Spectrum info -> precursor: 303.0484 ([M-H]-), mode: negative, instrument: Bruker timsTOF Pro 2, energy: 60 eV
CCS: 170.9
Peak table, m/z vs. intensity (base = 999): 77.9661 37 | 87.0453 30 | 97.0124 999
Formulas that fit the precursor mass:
C9H17ClO9 (-1.4 ppm), C11H16N2O4S2 (+1.7 ppm), C16H14Cl2N2 (+7.5 ppm); 71 CHNOPSFCl formulas within 10 ppm
What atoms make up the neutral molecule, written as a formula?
C11H16N2O4S2
Which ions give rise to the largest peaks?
97.0124 C5H5S-, 77.9661 NO2S-
What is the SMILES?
COCC(=O)NC1CN(S(=O)(=O)c2ccc(C)s2)C1
